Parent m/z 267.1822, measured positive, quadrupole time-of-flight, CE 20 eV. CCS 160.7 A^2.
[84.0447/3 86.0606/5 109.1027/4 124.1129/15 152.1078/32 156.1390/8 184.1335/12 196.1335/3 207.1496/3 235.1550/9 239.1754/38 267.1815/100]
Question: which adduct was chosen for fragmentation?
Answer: [M+H]+
Question: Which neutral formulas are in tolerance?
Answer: C10H23FN4O3 (-1.9 ppm), C13H22N4O2 (+2.4 ppm), C8H23ClN8 (+5.6 ppm), C12H26O6 (+7.5 ppm); 6 CHNOPSFCl formulas within 10 ppm
Question: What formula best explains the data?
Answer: C13H22N4O2
Question: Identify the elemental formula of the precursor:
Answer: C13H23N4O2+
Question: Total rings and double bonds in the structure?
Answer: 5
Question: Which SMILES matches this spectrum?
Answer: C(COC)C1CCCCN(C(=O)c2cnnn2C)C1
